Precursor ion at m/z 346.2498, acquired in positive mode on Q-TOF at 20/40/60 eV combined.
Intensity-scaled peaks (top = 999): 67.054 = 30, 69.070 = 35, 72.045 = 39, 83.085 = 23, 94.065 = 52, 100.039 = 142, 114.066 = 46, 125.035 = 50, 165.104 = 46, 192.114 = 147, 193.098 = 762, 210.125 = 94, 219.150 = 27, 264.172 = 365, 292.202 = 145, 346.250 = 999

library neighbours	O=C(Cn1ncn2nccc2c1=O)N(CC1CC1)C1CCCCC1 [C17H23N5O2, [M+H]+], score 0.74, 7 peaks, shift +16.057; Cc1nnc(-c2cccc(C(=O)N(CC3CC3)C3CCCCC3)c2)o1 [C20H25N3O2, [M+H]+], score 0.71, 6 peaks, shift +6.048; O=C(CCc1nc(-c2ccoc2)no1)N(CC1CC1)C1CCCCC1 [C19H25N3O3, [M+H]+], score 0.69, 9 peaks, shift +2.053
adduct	[M+H]+
candidate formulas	C13H31N9S (+0.6 ppm), C17H32FN3O3 (-0.7 ppm), C20H31N3O2 (+2.6 ppm), C19H36ClNO2 (-2.7 ppm), C10H29F2N9O2 (+3.8 ppm); 14 CHNOPSFCl formulas within 10 ppm
formula	C20H31N3O2
fragments	264.172 C14H22N3O2+, 193.098 C10H13N2O2+, 192.114 C10H14N3O+
smiles	O=C(CCc1nnc(C2CCCC2)o1)N(CC1CC1)C1CCCCC1
